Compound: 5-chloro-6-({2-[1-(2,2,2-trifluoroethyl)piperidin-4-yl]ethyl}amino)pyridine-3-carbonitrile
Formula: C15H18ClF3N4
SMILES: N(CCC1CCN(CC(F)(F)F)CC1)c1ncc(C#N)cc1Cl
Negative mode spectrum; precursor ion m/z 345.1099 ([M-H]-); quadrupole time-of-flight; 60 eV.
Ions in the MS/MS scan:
152.0033 13 C6H3ClN3-
118.0410 2 C6H4N3-
116.0257 100 C6H2N3-
89.0151 10 C5HN2-
Ion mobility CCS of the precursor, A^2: 180.9
